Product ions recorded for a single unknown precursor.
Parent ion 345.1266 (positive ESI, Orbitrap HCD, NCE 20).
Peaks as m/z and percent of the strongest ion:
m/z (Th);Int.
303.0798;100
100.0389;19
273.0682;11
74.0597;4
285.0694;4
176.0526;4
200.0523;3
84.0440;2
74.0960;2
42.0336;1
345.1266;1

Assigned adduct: [M+H]+. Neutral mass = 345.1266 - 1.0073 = 344.1193 Da.
Accurate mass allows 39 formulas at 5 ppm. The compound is C18H20N2O3S (-0.4 ppm, 10 rings plus double bonds).
Fragment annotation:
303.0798 C15H15N2O3S+, loss of propene (C3H6)
285.0694 C15H13N2O2S+, loss of C3H8O
273.0682 C14H13N2O2S+, loss of C4H8O
200.0523 C12H10NS+, loss of C6H11NO3
176.0526 C10H10NS+, loss of C8H11NO3
100.0389 C4H6NO2+, loss of C14H15NOS
74.0597 C3H8NO+, loss of C15H13NO2S
The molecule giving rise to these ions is CC(C)OCC1C(=O)N(c2cccc(-c3cccs3)c2)C(=O)N1C (C18H20N2O3S).
